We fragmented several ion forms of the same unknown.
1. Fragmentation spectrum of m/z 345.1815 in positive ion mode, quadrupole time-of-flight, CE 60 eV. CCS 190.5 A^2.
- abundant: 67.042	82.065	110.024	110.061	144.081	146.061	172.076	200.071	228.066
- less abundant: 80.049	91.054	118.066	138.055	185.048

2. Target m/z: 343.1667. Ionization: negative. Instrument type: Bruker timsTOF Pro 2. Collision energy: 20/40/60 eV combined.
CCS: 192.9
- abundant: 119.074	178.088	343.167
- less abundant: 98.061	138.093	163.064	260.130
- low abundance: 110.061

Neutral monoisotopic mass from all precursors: 344.1742 from 345.1815 as [M+H]+, 344.1740 from 343.1667 as [M-H]-.
{"formula": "C19H24N2O4", "fragments": "from the [M+H]+ precursor, 228.066 C13H10NO3+; 200.071 C12H10NO2+; 172.076 C11H10NO+; 146.061 C9H8NO+; 82.065 C5H8N+", "smiles": "COC(=O)c1cc(NC(=O)C2(C(=O)NC3CC3)CCC2)cc(C)c1C"}
